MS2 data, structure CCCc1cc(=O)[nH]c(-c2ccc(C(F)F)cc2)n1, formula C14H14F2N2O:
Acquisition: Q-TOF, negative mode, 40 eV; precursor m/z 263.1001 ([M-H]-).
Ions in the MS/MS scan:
(120.0251 | 8)
(129.0447 | 3)
(149.0517 | 4)
(159.0355 | 3)
(172.0439 | 30)
(175.0311 | 22)
(186.0589 | 6)
(194.0491 | 13)
(200.0395 | 9)
(201.0824 | 3)
(214.0552 | 63)
(223.0878 | 100)
(227.0629 | 3)
(234.0614 | 22)
(243.0947 | 35)
(263.1009 | 11)
CCS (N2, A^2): 163.3
